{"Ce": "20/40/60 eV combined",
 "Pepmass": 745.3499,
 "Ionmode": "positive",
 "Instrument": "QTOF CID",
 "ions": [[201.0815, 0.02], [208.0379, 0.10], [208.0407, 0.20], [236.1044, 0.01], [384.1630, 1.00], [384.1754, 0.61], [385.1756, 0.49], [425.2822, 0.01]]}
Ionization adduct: [2M+Na]+
Elemental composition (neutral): C22H23N3O2
What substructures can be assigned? amide; aniline nitrogen; benzene ring; pyridine; piperidine
Resolved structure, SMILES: O=C(Cc1cc2ccccc2[nH]c1=O)Nc1ccccc1N1CCCCC1
